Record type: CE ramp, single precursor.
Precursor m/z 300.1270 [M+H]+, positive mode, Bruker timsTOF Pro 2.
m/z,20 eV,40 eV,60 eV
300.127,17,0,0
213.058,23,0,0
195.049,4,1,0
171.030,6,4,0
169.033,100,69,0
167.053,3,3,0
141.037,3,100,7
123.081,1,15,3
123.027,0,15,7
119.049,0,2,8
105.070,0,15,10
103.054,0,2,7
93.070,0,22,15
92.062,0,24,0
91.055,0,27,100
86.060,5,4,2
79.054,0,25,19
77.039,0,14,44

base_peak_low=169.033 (C8H9O2S+); base_peak_high=91.055 (C7H7+)
{"formula": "C14H21NO4S", "smiles": "CCOc1cc(C)c(C)cc1S(=O)(=O)N1CCOCC1"}
